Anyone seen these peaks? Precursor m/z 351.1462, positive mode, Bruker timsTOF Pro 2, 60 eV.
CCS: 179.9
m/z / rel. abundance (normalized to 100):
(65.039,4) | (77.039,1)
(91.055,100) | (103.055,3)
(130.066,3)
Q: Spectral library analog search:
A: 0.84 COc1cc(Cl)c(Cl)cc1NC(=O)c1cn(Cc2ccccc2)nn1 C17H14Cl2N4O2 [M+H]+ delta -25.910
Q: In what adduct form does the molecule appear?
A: [M+H]+
Q: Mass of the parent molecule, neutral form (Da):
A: 350.1379
Q: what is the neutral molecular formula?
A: C19H18N4O3
Q: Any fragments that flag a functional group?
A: 91.055 = benzyl/tropylium
Q: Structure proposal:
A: CCOC(=O)c1ccc(NC(=O)c2cn(Cc3ccccc3)nn2)cc1
